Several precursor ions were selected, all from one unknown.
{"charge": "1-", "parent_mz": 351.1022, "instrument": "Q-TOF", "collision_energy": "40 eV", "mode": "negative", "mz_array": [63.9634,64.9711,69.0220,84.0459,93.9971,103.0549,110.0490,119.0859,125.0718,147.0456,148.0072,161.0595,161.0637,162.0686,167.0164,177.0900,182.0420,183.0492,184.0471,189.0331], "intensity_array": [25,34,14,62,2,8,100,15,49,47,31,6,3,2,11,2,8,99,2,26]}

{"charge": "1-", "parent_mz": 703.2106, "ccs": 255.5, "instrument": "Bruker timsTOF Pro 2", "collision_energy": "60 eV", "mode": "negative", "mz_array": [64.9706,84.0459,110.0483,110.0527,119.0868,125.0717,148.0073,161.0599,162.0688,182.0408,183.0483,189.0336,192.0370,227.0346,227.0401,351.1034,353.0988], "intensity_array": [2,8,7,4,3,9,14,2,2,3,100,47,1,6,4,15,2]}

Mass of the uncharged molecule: 352.1095 from 351.1022 as [M-H]-, 352.1089 from 703.2106 as [2M-H]-.
formula: C16H20N2O5S
fragments: from the [M-H]- precursor, 183.0492 C9H11O2S-; 147.0456 C9H7O2-; 125.0718 C6H9N2O-; 110.0490 C5H6N2O-; 84.0459 C4H6NO-
smiles: Cc1noc(C)c1N(C)S(=O)(=O)c1cc(C(=O)O)ccc1C(C)C
